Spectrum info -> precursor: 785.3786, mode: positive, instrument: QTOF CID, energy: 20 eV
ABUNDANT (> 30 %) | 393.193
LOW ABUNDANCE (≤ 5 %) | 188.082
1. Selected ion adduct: [2M+H]+
2. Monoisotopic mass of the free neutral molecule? 392.1848
3. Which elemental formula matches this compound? C22H24N4O3
4. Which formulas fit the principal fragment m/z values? 393.193 C22H25N4O3+
5. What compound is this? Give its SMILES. Cc1cc(C)n2nc(C)c(C(=O)N3CCC(C(=O)O)(c4ccccc4)CC3)c2n1
